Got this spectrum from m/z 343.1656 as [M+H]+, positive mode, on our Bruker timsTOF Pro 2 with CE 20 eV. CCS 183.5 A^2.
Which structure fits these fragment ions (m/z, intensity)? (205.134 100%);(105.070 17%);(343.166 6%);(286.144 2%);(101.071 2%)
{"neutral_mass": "342.1580", "precursor_ion": "C19H23N2O4+", "fragments": "205.134 C12H17N2O+, 105.070 C8H9+", "formula": "C19H22N2O4", "rdbe": "10", "groups": "urea, benzene ring", "name": "3-[2-(1,3-dioxaindan-5-yloxy)ethyl]-1-methyl-1-[(2-methylphenyl)methyl]urea", "smiles": "Cc1ccccc1CN(C)C(=O)NCCOc1ccc2c(c1)OCO2"}
